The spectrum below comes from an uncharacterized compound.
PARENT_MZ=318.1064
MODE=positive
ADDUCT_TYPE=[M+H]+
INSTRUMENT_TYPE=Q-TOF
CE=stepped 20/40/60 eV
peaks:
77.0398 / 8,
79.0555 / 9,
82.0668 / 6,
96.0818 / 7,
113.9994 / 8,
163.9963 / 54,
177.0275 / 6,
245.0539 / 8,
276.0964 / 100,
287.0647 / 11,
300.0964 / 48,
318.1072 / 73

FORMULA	C13H14F3N3O3
SMILES	c1(C(F)(F)F)ocnc1C(=O)N1C2CCC1CN(C)C(=O)C2
NAME	rac-(1R,6S)-3-methyl-9-[5-(trifluoromethyl)-1,3-oxazole-4-carbonyl]-3,9-diazabicyclo[4.2.1]nonan-4-one
